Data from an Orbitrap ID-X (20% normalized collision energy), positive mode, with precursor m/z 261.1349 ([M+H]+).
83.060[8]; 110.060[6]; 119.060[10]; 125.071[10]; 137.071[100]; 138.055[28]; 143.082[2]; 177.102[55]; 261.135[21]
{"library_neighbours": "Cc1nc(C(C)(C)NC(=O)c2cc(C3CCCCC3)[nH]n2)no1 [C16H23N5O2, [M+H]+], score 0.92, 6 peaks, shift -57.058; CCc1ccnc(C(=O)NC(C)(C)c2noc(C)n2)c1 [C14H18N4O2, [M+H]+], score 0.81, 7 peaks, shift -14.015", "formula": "C13H16N4O2", "fragments": "177.102 C10H13N2O+, 137.071 C7H9N2O+, 119.060 C7H7N2+", "smiles": "CC(C)(NC(=O)c1cccc(C)n1)c1noc(C)n1"}
